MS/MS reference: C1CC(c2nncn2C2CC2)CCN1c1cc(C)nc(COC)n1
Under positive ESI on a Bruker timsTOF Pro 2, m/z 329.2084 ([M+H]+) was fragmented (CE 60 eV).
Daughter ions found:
79.055 ... 217, 80.051 ... 380 <C5H6N+>, 82.066 ... 593 <C5H8N+>, 106.066 ... 476, 107.062 ... 814 <C6H7N2+>, 108.056 ... 181 <C5H6N3+>, 110.072 ... 175 <C5H8N3+>, 119.062 ... 292 <C7H7N2+>, 123.080 ... 185, 136.088 ... 584 <C7H10N3+>, 147.090 ... 466, 148.087 ... 298 <C8H10N3+>, 160.087 ... 237 <C9H10N3+>, 162.104 ... 154 <C9H12N3+>, 186.104 ... 180 <C11H12N3+>, 188.119 ... 1000 <C11H14N3+>
